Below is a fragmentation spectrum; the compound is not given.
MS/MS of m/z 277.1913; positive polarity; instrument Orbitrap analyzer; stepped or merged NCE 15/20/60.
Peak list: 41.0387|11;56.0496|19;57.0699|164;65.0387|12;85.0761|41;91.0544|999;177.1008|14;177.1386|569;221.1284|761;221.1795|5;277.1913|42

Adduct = [M+H]+
Formula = C16H24N2O2
Smiles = CC(C)(C)OC(=O)N1CCN(Cc2ccccc2)CC1
